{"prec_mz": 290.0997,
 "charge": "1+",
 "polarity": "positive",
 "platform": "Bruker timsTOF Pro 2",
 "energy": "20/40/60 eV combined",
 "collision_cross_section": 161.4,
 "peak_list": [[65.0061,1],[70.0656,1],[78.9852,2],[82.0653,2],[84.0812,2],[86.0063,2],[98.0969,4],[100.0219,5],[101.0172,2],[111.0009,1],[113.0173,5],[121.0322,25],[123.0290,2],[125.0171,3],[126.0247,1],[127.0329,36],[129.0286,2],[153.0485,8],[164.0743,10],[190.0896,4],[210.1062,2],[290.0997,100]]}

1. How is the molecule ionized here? [M+H]+
2. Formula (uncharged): C11H19N3O2S2
3. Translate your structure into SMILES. CS(=O)(=O)CCCN1CCN(c2nccs2)CC1
